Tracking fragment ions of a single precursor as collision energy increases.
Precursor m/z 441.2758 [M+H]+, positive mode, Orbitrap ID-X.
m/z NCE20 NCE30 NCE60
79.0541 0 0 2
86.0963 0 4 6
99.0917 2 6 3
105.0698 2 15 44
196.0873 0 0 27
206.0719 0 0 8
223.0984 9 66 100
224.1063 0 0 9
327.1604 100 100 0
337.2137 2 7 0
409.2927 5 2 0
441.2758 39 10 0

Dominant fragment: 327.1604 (C21H19N4+) at low energy, 223.0984 (C13H11N4+) at high energy.
1. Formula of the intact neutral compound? C27H32N6
2. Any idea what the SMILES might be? c1ccccc1C(C)Nc1ncnc2[nH]c(-c3ccc(CN4CCN(CC)CC4)cc3)cc12
